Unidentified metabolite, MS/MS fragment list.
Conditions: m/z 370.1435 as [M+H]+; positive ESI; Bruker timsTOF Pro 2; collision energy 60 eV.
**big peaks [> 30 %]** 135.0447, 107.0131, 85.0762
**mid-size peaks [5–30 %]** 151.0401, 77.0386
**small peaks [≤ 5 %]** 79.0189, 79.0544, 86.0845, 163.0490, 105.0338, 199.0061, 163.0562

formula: C16H23N3O5S
smiles: CCCNC(=O)N1CCN(S(=O)(=O)c2ccc3c(c2)OCCO3)CC1
